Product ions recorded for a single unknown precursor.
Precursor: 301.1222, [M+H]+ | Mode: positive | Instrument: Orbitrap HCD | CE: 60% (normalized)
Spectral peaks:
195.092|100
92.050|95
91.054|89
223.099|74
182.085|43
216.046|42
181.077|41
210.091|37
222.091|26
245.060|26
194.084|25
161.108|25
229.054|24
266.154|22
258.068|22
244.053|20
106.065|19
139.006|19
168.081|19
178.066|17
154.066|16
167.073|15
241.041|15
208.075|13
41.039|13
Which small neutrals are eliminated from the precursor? Cl (a chlorine radical) to 266.154; C4H8 (butene) to 245.060
Empirical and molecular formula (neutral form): C16H17ClN4
Best-matching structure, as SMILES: CCCCc1ccc(-n2nc3cc(N)c(Cl)cc3n2)cc1
